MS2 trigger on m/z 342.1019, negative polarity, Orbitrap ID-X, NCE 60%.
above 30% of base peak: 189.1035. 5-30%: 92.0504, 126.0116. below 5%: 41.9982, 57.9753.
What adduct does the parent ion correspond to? [M-H]-
Empirical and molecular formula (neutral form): C18H18ClN3O2
Annotate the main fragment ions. 189.1035 C11H13N2O-, 126.0116 C6H5ClN-, 92.0504 C6H6N-
Structural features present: amide, urea, benzene ring, pyrrolidine, aryl chloride
Annotation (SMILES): O=C(Nc1ccc(C(=O)N2CCCC2)cc1)Nc1cccc(Cl)c1
